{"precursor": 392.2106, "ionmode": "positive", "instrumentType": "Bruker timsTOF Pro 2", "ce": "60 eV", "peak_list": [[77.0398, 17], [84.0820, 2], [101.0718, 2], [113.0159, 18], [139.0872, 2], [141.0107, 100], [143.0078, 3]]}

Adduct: [M+H]+
Neutral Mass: 391.2027
Precursor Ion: C21H31ClN3O2+
Fragments: 141.0107 C7H6ClO+; 113.0159 C6H6Cl+; 77.0398 C6H5+
Diagnostic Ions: 77.0398 = phenyl
Formula: C21H30ClN3O2
Rdbe: 8
Groups: tertiary amine; urea; benzene ring; piperidine; aryl chloride
Smiles: O=C1NCCCN1C1CCN(Cc2cc(Cl)ccc2OC2CCCC2)CC1
